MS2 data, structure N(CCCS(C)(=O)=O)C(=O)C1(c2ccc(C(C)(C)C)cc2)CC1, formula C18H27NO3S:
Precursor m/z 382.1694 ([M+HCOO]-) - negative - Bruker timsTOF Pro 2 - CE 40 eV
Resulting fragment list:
|m/e|RelativeIntensity|
|-----|-----|
|78.985|100|
|337.165|11|
|63.962|5|
|336.165|4|
